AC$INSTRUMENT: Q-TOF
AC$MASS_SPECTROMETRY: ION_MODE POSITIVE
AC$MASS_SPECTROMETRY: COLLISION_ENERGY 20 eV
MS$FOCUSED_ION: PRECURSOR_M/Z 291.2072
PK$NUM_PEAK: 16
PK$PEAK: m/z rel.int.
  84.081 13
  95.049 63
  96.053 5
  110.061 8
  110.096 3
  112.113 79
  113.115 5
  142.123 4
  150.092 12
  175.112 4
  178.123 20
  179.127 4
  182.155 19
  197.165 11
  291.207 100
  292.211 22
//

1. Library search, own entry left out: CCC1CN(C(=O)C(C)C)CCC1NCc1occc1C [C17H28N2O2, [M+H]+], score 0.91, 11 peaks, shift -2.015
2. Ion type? [M+H-H2O]+
3. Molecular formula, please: C17H28N2O3
4. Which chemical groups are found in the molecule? amide; alcohol; secondary amine; piperidine; furan
5. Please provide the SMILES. CCC1CN(C(=O)C(C)C)CCC1NCc1ccc(CO)o1
